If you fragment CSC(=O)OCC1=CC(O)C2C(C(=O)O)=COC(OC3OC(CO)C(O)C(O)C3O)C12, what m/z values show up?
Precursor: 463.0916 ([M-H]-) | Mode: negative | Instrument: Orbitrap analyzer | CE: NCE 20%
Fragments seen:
# Mass, Intensity (%), assignment
463.091, 100, C18H23O12S-
283.027, 80, C12H11O6S-
165.055, 58, C9H9O3-
89.024, 43, C3H5O3-
191.034, 41, C10H7O4-
371.097, 31, C16H19O10-
71.013, 30, C3H3O2-
59.013, 27, C2H3O2-
119.034, 26, C4H7O4-
101.024, 26, C4H5O3-
147.044, 22, C9H7O2-
113.024, 21, C5H5O3-
